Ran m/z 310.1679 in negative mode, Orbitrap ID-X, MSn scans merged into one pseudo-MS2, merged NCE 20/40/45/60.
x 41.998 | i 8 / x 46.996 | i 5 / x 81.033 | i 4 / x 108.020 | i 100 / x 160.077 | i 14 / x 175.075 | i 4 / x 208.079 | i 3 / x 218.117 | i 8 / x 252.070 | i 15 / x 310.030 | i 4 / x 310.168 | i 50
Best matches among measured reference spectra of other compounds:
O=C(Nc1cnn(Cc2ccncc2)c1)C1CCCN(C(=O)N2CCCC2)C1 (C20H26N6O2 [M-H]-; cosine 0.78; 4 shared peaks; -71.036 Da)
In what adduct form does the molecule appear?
[M-H]-
Neutral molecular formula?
C17H21N5O
Indicative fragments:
41.998 = cyanate
Which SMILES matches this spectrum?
NC1CC2CC(C(=O)Nc3cnn(Cc4cccnc4)c3)CC12
